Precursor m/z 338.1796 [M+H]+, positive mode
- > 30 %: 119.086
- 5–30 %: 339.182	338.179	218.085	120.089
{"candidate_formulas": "C18H27NO3S (+3.4 ppm), C13H28ClN5OS (+6.0 ppm), C15H31NO3S2 (-6.6 ppm), C15H25F2NO5 (+6.7 ppm); 26 CHNOPSFCl formulas within 10 ppm", "formula": "C18H27NO3S", "fragments": "218.085 C9H16NO3S+, 119.086 C9H11+", "name": "3-{[(3-ethylphenyl)methyl][(oxolan-2-yl)methyl]amino}-1lambda6-thiolane-1,1-dione", "smiles": "CCc1cccc(CN(CC2CCCO2)C2CCS(=O)(=O)C2)c1", "instrument": "Bruker timsTOF Pro 2", "collision_energy": "20 eV", "ccs": "180.0"}
